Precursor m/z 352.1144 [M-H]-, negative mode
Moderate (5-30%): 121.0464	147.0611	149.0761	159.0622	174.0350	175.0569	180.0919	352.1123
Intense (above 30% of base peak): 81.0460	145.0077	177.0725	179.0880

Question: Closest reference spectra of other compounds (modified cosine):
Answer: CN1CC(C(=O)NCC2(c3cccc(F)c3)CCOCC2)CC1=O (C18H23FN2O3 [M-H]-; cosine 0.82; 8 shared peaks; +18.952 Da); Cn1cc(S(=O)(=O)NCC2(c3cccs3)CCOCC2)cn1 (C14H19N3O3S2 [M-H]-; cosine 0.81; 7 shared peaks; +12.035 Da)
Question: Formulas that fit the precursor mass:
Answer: C16H20FN3O3S (+2.1 ppm), C13H24ClF4NOS (+3.8 ppm), C11H24ClF3N3O2P (-8.5 ppm); 82 CHNOPSFCl formulas within 10 ppm
Question: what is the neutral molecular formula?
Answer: C16H20FN3O3S
Question: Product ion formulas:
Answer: 179.0880 C11H12FO-; 177.0725 C11H10FO-; 159.0622 C11H8F-; 145.0077 C4H5N2O2S-; 81.0460 C4H5N2-
Question: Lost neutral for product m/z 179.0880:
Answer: C5H7N3O2S
Question: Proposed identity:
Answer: N-{[4-(4-fluorophenyl)oxan-4-yl]methyl}-1-methyl-1H-pyrazole-4-sulfonamide
Question: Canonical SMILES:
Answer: Cn1cc(S(=O)(=O)NCC2(c3ccc(F)cc3)CCOCC2)cn1
Question: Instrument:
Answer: Bruker timsTOF Pro 2
Question: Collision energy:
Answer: 40 eV
Question: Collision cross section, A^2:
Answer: 182.2
